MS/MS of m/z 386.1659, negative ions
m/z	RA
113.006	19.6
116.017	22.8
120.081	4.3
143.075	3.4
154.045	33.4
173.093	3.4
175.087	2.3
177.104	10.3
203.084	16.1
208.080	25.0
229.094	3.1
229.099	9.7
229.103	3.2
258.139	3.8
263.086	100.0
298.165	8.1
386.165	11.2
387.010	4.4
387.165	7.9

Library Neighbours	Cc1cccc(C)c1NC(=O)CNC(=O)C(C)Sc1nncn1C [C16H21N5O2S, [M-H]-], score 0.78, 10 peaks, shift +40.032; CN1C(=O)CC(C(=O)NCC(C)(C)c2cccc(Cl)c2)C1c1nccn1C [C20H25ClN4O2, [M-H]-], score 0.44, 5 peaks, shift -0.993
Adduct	[M-H]-
Candidate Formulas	C19H25N5O2S (+0.7 ppm), C18H27ClFN3O3 (+1.8 ppm), C12H30N5O5PS (+6.8 ppm), C24H25N3S (-9.7 ppm); 82 CHNOPSFCl formulas within 10 ppm
Formula	C19H25N5O2S
Smiles	C=CCn1c(C)nnc1SC(C)C(=O)NCC(=O)Nc1c(C)cccc1C
Instrument	Bruker timsTOF Pro 2
Collision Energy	20/40/60 eV combined
Ccs	198.4
